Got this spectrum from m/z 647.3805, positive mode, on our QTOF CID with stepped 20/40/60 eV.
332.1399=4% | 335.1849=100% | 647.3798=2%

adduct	[2M+Na]+
formula	C18H24N4O
rdbe	9
